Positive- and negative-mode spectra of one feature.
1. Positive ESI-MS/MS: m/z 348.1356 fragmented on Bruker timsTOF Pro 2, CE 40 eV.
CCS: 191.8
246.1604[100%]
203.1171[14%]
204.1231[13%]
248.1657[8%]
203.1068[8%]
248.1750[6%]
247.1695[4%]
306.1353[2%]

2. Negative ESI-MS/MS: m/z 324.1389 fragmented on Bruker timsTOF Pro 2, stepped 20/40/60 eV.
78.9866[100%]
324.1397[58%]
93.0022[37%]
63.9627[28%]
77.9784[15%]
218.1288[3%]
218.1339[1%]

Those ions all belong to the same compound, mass 325.1464 from 348.1356 as [M+Na]+, 325.1462 from 324.1389 as [M-H]-.
formula	C15H23N3O3S
fragments	from the [M+Na]+ precursor, 248.1750 C14H22N3O+; 247.1695 C14H21N3O+; 246.1604 C14H20N3O+; 203.1171 C12H15N2O+
name	N-(2-methanesulfonylethyl)-6-(4-methylpiperidin-1-yl)pyridine-3-carboxamide
smiles	C1CN(c2ccc(C(=O)NCCS(C)(=O)=O)cn2)CCC1C
